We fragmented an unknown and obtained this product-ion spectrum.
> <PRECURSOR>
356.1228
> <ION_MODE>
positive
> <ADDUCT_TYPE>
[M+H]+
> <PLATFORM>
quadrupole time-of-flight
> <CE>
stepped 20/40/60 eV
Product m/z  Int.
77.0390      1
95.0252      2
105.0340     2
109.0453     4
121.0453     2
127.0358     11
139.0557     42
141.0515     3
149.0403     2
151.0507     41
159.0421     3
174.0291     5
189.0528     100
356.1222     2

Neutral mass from [M+H]+: 356.1228 - 1.0073 = 355.1155 Da.
Formula: C16H16F3N3O3, +3.2 ppm, RDBE 9 (one of 85 candidates at 10 ppm).
Fragment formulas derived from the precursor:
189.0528 C9H8F3O+, loss of C7H9N3O2
151.0507 C7H7N2O2+, loss of C9H10F3NO
141.0515 C8H7F2+, loss of C8H10FN3O3
139.0557 C8H8FO+, loss of C8H9F2N3O2
109.0453 C7H6F+, loss of C9H11F2N3O3; fluorobenzyl
Assign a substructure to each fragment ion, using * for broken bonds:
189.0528 *C(c1ccc(OC)c(F)c1)C(F)F
151.0507 *C(=O)c1cc2n(n1)CCCO2
139.0557 *C(*)c1ccc(OC)c(F)c1
The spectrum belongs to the C16H16F3N3O3 compound COc1ccc(C(NC(=O)c2cc3n(n2)CCCO3)C(F)F)cc1F.
